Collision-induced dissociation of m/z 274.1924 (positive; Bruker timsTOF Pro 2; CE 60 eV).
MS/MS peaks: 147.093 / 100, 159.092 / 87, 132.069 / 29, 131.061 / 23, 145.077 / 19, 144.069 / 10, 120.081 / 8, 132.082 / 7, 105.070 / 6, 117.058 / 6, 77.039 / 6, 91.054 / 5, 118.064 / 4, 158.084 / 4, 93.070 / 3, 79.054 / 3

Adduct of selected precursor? [M+H]+. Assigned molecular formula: C16H23N3O. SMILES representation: Cc1cc2ncn(CC(=O)NC(C)C(C)C)c2cc1C.
